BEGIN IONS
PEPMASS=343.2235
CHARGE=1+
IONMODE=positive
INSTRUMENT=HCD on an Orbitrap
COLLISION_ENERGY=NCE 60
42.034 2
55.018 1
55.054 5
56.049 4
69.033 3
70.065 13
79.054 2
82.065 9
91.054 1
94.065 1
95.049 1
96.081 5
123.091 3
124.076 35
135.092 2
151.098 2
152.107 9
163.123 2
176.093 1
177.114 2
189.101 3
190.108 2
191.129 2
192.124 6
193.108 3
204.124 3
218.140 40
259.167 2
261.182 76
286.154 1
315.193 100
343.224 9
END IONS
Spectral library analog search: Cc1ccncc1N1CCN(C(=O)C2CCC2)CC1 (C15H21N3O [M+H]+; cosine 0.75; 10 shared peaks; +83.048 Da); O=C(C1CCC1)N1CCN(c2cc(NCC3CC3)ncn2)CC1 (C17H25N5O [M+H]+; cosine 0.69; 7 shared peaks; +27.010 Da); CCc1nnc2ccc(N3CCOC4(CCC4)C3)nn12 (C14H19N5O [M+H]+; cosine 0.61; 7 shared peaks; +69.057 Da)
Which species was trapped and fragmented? [M+H]+
Formula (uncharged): C18H26N6O
Give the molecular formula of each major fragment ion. 315.193 C16H23N6O+; 261.182 C13H21N6+; 218.140 C11H16N5+; 124.076 C7H10NO+; 70.065 C4H8N+
Best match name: 1-CYCLOBUTANECARBONYL-4-{3-METHYL-5-PROPYL-[1,2,4]TRIAZOLO[4,3-A]PYRIMIDIN-7-YL}PIPERAZINE
Structure, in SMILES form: CCCc1cc(N2CCN(C(=O)C3CCC3)CC2)nc2nnc(C)n12
